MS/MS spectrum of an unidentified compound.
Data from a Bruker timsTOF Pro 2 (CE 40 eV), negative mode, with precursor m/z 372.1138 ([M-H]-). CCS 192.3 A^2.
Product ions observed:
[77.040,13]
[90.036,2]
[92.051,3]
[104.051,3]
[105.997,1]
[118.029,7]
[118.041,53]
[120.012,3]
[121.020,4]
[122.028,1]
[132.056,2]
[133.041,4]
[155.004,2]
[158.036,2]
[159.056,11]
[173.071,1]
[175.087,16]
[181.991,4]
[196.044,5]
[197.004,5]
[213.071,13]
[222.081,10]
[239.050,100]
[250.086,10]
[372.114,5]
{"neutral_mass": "373.1209", "precursor_ion": "C17H18N5O3S-", "fragments": "239.050 C10H11N2O3S-, 197.004 C7H5N2O3S-, 118.041 C6H4N3-, 118.029 C7H4NO-, 77.040 C6H5-", "formula": "C17H19N5O3S", "rdbe": "11", "groups": "amide; sulfonamide; benzene ring", "name": "2-(1H-1,2,3-benzotriazol-1-yl)-N-{4-[(propan-2-yl)sulfamoyl]phenyl}acetamide", "smiles": "n1nc2ccccc2n1CC(=O)Nc1ccc(S(=O)(=O)NC(C)C)cc1"}
